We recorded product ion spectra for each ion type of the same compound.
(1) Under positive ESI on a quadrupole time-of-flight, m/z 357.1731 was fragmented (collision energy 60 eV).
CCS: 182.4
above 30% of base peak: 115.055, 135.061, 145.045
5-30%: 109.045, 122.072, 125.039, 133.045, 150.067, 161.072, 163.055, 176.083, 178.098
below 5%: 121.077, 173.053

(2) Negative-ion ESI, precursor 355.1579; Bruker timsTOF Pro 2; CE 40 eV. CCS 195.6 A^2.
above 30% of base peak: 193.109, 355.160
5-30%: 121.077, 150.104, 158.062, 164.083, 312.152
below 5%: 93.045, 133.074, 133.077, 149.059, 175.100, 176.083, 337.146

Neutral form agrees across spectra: 356.1658 from 357.1731 as [M+H]+; 356.1652 from 355.1579 as [M-H]-.
What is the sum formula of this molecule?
C19H21FN4O2
Determine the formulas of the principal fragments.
from the [M-H]- precursor, 312.152 C18H19FN3O-, 193.109 C9H13N4O-, 164.083 C8H10N3O-, 121.077 C7H9N2-
Compound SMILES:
NC(=O)c1c[nH]c(C2CCN(C(=O)C3CC3c3ccccc3F)CC2)n1
